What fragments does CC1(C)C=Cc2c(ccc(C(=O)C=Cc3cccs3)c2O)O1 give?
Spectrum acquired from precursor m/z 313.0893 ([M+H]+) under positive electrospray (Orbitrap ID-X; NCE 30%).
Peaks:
137.005	5	C7H5OS+
203.070	100	C12H11O3+
313.090	5	C18H17O3S+
